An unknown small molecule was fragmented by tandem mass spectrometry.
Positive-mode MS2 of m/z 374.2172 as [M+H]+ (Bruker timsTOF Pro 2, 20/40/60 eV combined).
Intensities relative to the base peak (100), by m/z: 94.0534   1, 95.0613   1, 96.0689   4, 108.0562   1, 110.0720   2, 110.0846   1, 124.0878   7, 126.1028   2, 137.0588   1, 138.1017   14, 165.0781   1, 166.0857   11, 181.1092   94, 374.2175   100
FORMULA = C17H26F3N5O
SMILES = CN(C)c1ncc(CNC(=O)N2CCC(C(F)(F)F)C3(CCC3)C2)n1C
